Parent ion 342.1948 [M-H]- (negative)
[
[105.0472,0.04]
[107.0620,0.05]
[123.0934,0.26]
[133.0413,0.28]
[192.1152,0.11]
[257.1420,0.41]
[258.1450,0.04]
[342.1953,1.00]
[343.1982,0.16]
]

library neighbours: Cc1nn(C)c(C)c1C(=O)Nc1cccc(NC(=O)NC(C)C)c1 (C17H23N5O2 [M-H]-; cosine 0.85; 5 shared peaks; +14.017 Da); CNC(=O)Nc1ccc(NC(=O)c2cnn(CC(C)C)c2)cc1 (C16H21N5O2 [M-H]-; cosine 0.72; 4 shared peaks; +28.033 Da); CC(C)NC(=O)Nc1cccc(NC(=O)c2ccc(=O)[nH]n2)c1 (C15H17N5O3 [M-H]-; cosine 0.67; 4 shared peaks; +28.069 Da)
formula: C18H25N5O2
fragments: 257.1420 C14H17N4O-; 192.1152 C10H14N3O-; 133.0413 C7H5N2O-; 123.0934 C7H11N2-; 107.0620 C6H7N2-
smiles: CC(C)Cn1cc(C(=O)Nc2ccc(NC(=O)NC(C)C)cc2)cn1
instrument: Bruker timsTOF Pro 2
collision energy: 20/40/60 eV combined
ccs: 201.4
